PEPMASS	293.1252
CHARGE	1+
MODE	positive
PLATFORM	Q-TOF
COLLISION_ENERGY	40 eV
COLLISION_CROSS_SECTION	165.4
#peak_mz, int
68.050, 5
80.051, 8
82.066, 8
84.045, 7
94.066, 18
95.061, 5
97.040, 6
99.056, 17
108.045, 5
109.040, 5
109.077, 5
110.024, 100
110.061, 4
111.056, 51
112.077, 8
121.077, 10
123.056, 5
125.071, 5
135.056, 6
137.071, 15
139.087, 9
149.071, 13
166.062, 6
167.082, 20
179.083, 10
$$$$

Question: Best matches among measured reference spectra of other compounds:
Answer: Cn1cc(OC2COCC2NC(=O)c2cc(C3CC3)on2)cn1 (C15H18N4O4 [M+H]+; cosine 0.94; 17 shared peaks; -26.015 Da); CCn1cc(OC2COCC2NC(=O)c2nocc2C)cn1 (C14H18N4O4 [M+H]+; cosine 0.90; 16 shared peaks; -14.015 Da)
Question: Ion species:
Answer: [M+H]+
Question: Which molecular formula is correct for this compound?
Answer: C13H16N4O4
Question: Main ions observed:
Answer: 167.082 C8H11N2O2+, 137.071 C7H9N2O+, 111.056 C5H7N2O+, 110.024 C5H4NO2+, 99.056 C4H7N2O+
Question: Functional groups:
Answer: amide; pyrazole
Question: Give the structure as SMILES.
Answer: n1(C)cc(OC2COCC2NC(=O)c2cc(C)on2)cn1
